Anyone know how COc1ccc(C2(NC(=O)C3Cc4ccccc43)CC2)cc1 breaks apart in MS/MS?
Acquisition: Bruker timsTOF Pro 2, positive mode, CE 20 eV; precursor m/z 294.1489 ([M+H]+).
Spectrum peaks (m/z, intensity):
Intense: 164.1076 [C10H14NO+]. Moderate: 103.0547 [C8H7+], 147.0808 [C10H11O+]. Faint: 294.1499 [C19H20NO2+].
